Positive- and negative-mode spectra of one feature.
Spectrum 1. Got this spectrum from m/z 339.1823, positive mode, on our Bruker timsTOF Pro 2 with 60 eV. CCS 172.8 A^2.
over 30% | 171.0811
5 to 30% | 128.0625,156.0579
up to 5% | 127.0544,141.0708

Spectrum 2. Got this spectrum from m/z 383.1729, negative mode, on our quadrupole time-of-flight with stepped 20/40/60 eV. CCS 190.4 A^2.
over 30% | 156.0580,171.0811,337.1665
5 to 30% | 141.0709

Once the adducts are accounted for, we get 338.1750 from 339.1823 as [M+H]+; 338.1747 from 383.1729 as [M+HCOO]-.
Question: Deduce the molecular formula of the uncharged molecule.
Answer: C19H22N4O2
Question: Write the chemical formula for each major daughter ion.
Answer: from the [M+H]+ precursor, 171.0811 C12H11O+, 141.0708 C11H9+, 128.0625 C10H8+
Question: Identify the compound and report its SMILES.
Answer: COc1ccc2cccc(CC(=O)NC(C)CCn3cncn3)c2c1
